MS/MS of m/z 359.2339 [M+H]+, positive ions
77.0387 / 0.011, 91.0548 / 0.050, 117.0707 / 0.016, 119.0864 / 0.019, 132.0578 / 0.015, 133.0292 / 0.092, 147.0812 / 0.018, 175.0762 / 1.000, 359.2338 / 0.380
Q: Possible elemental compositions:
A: C18H31FN2O4 (-0.5 ppm), C21H30N2O3 (+2.7 ppm), C21H30F4 (-4.9 ppm), C17H34F3O2P (+4.9 ppm), C16H28F2N6O (-7.4 ppm); 28 CHNOPSFCl formulas within 10 ppm
Q: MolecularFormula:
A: C21H30N2O3
Q: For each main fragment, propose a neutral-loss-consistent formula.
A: 175.0762 C11H11O2+; 133.0292 C8H5O2+; 91.0548 C7H7+
Q: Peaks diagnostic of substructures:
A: 91.0548 = benzyl/tropylium
Q: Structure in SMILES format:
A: CC1(C)Cc2cc(C(=O)N3CCC(N4CCCOCC4)CC3)ccc2O1
Q: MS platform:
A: Bruker timsTOF Pro 2
Q: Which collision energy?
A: stepped 20/40/60 eV
Q: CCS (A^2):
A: 190.9
